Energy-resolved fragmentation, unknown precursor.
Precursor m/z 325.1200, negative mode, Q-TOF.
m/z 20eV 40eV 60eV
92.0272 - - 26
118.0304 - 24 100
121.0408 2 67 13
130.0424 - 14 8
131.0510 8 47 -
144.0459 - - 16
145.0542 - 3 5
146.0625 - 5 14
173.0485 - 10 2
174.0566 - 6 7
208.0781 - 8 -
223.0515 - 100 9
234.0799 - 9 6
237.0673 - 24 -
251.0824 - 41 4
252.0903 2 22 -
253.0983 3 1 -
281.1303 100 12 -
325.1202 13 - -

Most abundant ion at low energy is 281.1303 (C17H17N2O2-); at high energy it is 118.0304 (C7H4NO-).
Which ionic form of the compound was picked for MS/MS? [M-H]-. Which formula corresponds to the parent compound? C18H18N2O4. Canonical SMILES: CCOc1ccc(C2(NC(=O)c3ccc(C(=O)O)cn3)CC2)cc1.
